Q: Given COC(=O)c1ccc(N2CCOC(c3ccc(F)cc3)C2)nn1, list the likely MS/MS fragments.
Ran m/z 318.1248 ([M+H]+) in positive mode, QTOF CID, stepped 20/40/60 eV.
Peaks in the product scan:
101.039	3
109.045	13
121.046	4
122.054	3
133.045	8
146.053	9
159.061	19
173.058	3
180.079	3
185.065	4
186.072	4
187.070	4
258.094	12
286.100	100
304.110	8
318.126	44
